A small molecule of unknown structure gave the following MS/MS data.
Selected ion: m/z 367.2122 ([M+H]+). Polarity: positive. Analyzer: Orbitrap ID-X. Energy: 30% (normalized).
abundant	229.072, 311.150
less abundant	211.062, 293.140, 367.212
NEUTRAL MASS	366.2056
PRECURSOR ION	C21H27N4O2+
FRAGMENTS	311.150 C17H19N4O2+, 293.140 C17H17N4O+, 229.072 C11H9N4O2+, 211.062 C11H7N4O+
FORMULA	C21H26N4O2
RDBE	11
CLASS	Organoheterocyclic compounds > Diazanaphthalenes > Benzodiazines
GROUPS	ester; benzene ring
SMILES	CCC(C)OC(=O)c1c(N)n(C2CCCCC2)c2nc3ccccc3nc12
